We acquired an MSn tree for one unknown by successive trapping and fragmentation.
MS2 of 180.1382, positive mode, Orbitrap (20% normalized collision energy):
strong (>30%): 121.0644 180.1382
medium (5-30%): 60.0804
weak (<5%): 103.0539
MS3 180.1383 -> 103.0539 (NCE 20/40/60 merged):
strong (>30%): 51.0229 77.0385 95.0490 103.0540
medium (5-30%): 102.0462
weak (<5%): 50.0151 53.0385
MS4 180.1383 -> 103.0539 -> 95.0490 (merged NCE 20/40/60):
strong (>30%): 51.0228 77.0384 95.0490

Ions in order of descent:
C11H18NO+ -(C3H11NO)-> C8H7+
{"adduct": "[M]+", "formula": "C11H18NO+", "class": "Benzenoids > Benzene and substituted derivatives", "smiles": "C[N+](C)(C)CCc1ccc(O)cc1", "name": "Candicine"}
